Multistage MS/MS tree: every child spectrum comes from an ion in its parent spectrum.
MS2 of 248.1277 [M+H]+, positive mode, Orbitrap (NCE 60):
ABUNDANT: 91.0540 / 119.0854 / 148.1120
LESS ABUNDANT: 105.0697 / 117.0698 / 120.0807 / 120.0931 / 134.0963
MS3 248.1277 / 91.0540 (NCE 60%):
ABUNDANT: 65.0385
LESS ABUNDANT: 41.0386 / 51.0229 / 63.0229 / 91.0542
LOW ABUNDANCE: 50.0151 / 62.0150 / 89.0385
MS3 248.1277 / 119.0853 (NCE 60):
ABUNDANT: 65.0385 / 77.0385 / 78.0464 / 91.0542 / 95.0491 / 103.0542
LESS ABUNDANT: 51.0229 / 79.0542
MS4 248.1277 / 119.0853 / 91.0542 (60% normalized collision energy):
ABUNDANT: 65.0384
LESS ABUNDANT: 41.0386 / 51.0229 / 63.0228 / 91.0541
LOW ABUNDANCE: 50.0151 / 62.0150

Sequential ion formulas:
C14H18NO3+, minus C5H7NO3 gives C9H11+, minus C2H4 gives C7H7+
Q: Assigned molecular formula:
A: C14H17NO3
Q: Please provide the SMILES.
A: Cc1cc(C)c(N2CC(C(=O)O)CC2=O)c(C)c1
